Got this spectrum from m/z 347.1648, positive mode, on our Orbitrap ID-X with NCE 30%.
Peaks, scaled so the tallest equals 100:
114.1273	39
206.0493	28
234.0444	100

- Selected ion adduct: [M+H]+
- Predicted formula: C16H22N6OS
- Assign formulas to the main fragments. 234.0444 C9H8N5OS+; 206.0493 C8H8N5S+; 114.1273 C7H16N+
- Connectivity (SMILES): n1(C)cc(C(c2sc3ncnn3c2O)N(C)C2CCCCC2)cn1
